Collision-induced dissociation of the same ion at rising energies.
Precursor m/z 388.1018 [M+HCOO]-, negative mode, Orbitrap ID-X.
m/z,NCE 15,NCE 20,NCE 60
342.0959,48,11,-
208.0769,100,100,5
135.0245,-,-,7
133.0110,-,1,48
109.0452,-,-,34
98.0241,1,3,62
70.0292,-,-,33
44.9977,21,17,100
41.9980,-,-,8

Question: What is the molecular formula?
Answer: C19H18FNO2S
Question: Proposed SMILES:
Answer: CC(O)(CNC(=O)Cc1ccc(F)cc1)c1cc2ccccc2s1
